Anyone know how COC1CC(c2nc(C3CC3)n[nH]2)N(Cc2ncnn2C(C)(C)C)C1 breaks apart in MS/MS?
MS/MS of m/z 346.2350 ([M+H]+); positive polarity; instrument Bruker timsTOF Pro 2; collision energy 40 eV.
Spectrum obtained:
80.050 / 21 [C5H6N+];
86.061 / 118 [C4H8NO+];
110.072 / 70 [C5H8N3+];
112.077 / 47 [C6H10NO+];
136.088 / 207 [C7H10N3+];
149.083 / 388 [C7H9N4+];
160.088 / 161 [C9H10N3+];
162.104 / 27 [C9H12N3+];
181.110 / 314 [C8H13N4O+];
189.115 / 210 [C10H13N4+];
190.107 / 42;
221.140 / 1000 [C11H17N4O+]
